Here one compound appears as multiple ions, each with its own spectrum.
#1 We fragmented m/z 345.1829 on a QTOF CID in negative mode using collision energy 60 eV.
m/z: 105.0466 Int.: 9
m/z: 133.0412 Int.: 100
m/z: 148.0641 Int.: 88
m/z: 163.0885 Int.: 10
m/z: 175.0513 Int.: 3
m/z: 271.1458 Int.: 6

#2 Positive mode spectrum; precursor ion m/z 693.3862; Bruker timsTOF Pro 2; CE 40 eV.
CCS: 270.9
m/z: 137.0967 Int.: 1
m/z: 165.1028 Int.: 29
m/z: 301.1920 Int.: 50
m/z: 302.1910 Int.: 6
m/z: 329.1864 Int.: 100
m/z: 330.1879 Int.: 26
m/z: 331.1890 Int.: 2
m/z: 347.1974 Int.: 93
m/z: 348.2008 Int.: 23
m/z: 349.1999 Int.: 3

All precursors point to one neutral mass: 346.1902 from 345.1829 as [M-H]-, 346.1895 from 693.3862 as [2M+H]+.
FORMULA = C19H26N2O4
FRAGMENTS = from the [M-H]- precursor, 271.1458 C16H19N2O2-, 175.0513 C9H7N2O2-, 163.0885 C9H11N2O-, 148.0641 C8H8N2O-
SMILES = CC(=O)N(C)c1ccc(NC(=O)CC2(C(=O)O)CCCCCC2)cc1
NAME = 1-({[4-(N-methylacetamido)phenyl]carbamoyl}methyl)cycloheptane-1-carboxylic acid
